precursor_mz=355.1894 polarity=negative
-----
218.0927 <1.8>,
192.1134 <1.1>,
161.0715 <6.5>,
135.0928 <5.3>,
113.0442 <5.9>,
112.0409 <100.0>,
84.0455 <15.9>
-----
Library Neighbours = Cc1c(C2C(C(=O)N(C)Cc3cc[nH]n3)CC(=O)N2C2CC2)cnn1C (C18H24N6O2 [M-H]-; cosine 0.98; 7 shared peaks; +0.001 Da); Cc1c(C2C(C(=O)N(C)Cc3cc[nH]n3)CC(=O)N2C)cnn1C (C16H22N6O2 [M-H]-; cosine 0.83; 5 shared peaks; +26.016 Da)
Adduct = [M-H]-
Formula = C18H24N6O2
Precursor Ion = C18H23N6O2-
Smiles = Cc1c(C2C(C(=O)N(C)Cc3ncc[nH]3)CC(=O)N2C2CC2)cnn1C
Instrument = Bruker timsTOF Pro 2
Collision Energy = 40 eV
Ccs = 183.0
